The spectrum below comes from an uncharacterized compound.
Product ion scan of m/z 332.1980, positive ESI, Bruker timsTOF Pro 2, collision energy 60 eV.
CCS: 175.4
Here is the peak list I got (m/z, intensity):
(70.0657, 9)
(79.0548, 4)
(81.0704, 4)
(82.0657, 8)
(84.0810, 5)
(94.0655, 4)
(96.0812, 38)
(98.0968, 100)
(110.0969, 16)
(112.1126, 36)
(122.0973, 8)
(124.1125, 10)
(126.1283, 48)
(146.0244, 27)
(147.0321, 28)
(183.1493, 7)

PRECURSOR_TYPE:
[M+H]+
What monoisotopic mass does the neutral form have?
331.1896
Proposed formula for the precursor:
C18H26N3O3+
Which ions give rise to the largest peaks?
147.0321 C8H5NO2+; 126.1283 C8H16N+; 112.1126 C7H14N+; 98.0968 C6H12N+; 96.0812 C6H10N+
Deduce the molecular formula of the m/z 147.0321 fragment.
C8H5NO2+
For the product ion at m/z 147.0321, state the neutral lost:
C10H21N2O
What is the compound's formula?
C18H25N3O3
Anyone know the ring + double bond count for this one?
8
Structural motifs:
amide; methoxy; tertiary amine; nitrile; benzene ring; piperidine
Predicted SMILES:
COc1cc(C#N)ccc1OCC(=O)NCCC1CCN(C)CC1
What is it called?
2-(4-cyano-2-methoxyphenoxy)-N-[2-(1-methylpiperidin-4-yl)ethyl]acetamide
